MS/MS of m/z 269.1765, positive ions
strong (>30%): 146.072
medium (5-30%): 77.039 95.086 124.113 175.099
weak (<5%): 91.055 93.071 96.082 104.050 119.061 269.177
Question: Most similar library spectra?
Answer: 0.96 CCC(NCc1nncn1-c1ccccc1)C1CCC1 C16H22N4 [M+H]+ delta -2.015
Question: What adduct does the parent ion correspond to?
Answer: [M+H]+
Question: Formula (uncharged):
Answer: C16H20N4
Question: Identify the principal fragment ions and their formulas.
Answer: 175.099 C9H11N4+; 146.072 C8H8N3+; 124.113 C8H14N+; 95.086 C7H11+; 77.039 C6H5+
Question: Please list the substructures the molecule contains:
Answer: secondary amine; benzene ring
Question: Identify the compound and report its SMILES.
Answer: n1(-c2ccccc2)cnnc1CNC1CCC12CCC2
Question: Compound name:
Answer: N-[(4-phenyl-4H-1,2,4-triazol-3-yl)methyl]spiro[3.3]heptan-1-amine
Question: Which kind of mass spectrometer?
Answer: Bruker timsTOF Pro 2
Question: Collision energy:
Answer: stepped 20/40/60 eV
Question: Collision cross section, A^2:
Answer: 167.3
